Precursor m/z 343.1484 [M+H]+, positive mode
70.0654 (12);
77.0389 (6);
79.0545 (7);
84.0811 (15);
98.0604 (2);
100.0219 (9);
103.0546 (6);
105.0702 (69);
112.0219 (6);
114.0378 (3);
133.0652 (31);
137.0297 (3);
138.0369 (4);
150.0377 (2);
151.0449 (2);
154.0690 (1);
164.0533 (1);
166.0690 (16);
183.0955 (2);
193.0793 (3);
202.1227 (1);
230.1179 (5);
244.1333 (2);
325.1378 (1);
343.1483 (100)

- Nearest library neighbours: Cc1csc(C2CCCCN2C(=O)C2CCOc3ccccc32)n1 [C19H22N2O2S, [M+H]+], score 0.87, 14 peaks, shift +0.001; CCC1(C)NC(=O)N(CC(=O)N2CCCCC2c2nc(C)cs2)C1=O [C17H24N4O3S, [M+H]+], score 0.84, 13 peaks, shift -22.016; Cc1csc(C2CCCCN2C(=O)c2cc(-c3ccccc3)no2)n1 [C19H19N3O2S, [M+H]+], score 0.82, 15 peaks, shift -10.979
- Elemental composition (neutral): C19H22N2O2S
- How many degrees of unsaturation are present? 10
- Predicted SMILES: Cc1csc(C2CCCCN2C(=O)C2Oc3ccccc3C2C)n1
- Give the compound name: 2-(4-methyl-1,3-thiazol-2-yl)-1-(3-methyl-2,3-dihydro-1-benzofuran-2-carbonyl)piperidine
- Instrument: Bruker timsTOF Pro 2
- Energy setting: stepped 20/40/60 eV
- CCS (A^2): 177.5
